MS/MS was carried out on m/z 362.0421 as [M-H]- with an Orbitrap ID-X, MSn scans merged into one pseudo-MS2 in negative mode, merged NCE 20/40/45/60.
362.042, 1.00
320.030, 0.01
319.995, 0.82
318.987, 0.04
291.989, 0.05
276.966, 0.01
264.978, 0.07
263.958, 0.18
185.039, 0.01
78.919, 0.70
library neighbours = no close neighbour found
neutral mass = 363.0495
formula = C15H15BrFN5
neutral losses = C3H6 (propene) to 319.995
smiles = Cc1nc(-c2cnc(-c3ccc(Br)cc3F)[nH]2)n(C(C)C)n1
